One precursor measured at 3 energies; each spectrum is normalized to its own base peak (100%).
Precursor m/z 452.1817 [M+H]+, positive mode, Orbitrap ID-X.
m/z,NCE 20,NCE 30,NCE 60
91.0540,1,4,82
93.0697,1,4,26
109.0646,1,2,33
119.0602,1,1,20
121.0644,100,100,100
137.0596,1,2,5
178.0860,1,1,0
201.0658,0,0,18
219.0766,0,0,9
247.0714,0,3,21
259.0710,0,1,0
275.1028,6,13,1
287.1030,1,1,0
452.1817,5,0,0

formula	C24H25N3O6
smiles	CCOC(=O)c1nn(-c2ccc(C)cc2)c(=O)cc1OCC(=O)NCc1ccccc1OC
